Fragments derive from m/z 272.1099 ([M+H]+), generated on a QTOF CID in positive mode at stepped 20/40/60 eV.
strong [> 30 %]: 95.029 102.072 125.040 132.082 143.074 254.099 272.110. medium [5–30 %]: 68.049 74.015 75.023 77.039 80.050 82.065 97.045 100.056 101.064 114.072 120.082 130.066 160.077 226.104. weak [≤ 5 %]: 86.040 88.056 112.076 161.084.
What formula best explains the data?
C13H15F2NO3
Give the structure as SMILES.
OCC1CC(F)CN1C(=O)COc1cccc(F)c1
